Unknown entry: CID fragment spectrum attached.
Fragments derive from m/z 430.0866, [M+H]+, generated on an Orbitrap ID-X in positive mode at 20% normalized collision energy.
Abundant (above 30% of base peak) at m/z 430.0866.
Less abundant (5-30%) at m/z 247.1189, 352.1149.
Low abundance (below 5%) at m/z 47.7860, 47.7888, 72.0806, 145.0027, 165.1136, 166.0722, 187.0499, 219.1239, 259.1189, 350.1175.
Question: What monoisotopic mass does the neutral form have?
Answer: 429.0800
Question: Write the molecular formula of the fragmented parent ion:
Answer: C19H21BrN5O2+
Question: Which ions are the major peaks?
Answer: 247.1189 C12H15N4O2+
Question: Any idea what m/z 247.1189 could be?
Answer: C12H15N4O2+
Question: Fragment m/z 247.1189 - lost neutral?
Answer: C7H6BrN
Question: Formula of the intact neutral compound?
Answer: C19H20BrN5O2
Question: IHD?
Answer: 12
Question: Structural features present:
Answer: amide; lactam; benzene ring; pyrrolidine; pyrimidine; aryl bromide
Question: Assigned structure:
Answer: O=C(Nc1cncnc1N1CCCC1)C1CC(=O)N(c2cccc(Br)c2)C1
